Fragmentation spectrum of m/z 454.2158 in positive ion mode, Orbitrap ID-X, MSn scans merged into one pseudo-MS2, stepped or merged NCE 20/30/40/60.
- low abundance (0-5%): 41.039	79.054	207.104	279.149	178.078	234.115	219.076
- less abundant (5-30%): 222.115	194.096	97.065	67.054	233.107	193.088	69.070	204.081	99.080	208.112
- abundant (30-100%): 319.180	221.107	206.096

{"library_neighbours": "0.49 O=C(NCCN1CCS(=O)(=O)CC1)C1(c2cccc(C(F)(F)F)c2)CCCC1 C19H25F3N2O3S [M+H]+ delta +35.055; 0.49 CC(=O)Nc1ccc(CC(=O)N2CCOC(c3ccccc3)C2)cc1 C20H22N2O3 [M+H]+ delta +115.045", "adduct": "[M+H]+", "neutral_mass": "453.2086", "formula": "C25H31N3O3S", "precursor_ion": "C25H32N3O3S+", "smiles": "O=S1(=O)CCN(Cc2cc(NCC3CCOCC3)c3[nH]c(-c4ccccc4)cc3c2)CC1"}
